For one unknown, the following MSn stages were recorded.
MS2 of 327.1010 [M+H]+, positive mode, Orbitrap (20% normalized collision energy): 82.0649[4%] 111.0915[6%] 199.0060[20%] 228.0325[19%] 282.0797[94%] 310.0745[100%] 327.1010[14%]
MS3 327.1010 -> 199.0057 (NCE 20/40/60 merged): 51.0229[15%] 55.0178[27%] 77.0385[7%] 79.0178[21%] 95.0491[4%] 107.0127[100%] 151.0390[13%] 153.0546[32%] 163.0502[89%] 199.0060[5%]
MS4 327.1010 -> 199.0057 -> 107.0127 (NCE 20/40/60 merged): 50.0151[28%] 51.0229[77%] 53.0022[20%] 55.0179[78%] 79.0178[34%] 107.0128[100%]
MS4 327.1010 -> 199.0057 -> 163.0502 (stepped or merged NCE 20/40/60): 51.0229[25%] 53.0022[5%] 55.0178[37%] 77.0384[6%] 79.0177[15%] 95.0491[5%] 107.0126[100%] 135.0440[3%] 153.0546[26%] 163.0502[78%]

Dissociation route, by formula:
C14H19N2O5S+ -(C6H12N2O)-> C8H7O4S+ -(C2H4O2S)-> C6H3O2+
formula: C14H18N2O5S
smiles: O=C(N)C1CCN(S(=O)(=O)c2ccc3c(c2)OCCO3)CC1
name: 1-(2,3-dihydro-1,4-benzodioxin-6-ylsulfonyl)piperidine-4-carboxamide
